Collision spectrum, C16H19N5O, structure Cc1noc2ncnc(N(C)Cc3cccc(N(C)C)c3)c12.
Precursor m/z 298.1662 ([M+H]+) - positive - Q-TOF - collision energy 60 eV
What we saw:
77.0400=27%[C6H5+] 79.0556=4%[C6H7+] 90.0474=5%[C7H6+] 91.0553=100%[C7H7+] 93.0712=9%[C7H9+] 94.0665=14% 103.0553=3%[C8H7+] 104.0506=4%[C7H6N+] 105.0709=5%[C8H9+] 117.0581=5%[C8H7N+] 118.0661=64%[C8H8N+] 119.0737=29%[C8H9N+] 130.0655=3%[C9H8N+] 132.0817=7%[C9H10N+] 133.0894=22%[C9H11N+] 134.0971=29%[C9H12N+]
